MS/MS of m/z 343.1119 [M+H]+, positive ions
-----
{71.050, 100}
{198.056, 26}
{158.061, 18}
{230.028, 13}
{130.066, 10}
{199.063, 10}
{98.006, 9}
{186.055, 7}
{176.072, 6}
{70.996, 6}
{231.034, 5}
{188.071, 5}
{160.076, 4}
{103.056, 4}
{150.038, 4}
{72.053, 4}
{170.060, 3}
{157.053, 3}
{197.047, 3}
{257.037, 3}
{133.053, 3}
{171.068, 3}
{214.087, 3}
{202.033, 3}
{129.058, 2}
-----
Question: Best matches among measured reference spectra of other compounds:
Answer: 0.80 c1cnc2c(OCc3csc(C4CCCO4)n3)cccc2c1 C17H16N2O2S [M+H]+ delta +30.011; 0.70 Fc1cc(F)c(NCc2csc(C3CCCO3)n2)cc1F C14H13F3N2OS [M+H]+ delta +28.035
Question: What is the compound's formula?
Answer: C18H18N2O3S
Question: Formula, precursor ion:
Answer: C18H19N2O3S+
Question: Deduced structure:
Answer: COc1ccc2c(OCc3csc(C4CCCO4)n3)ccnc2c1
Question: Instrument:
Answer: Bruker timsTOF Pro 2
Question: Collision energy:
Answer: 60 eV
Question: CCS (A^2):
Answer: 179.6
